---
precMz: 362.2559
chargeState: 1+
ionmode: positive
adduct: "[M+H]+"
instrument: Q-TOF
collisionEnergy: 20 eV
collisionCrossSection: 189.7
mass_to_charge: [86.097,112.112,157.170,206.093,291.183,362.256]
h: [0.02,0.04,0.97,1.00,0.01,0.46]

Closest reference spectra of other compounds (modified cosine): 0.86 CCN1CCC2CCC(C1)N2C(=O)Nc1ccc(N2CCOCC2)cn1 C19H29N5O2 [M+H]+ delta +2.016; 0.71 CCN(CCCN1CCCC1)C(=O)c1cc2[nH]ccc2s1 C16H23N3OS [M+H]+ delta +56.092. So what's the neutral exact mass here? 361.2478. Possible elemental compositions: C19H31N5O2 (+2.3 ppm), C18H36ClN3O2 (-2.7 ppm), C14H29F2N9 (-7.7 ppm), C17H30F3N5 (+9.1 ppm), C19H36FNO2S (+9.8 ppm); 14 CHNOPSFCl formulas within 10 ppm. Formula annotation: C19H31N5O2. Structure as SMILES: CCN(CCCN1CCCC1)C(=O)Nc1cccnc1N1CCOCC1. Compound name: 3-ethyl-1-[2-(morpholin-4-yl)pyridin-3-yl]-3-[3-(pyrrolidin-1-yl)propyl]urea.
